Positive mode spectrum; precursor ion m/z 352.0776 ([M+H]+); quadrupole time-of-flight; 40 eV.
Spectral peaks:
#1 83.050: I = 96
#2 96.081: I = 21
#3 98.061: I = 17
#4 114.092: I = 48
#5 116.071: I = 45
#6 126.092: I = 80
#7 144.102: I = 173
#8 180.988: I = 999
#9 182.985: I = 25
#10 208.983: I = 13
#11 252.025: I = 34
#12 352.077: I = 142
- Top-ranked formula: C17H18ClNO3S
- Proposed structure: O=C(Cc1csc2ccc(Cl)cc12)N1CCOCC12CCOC2
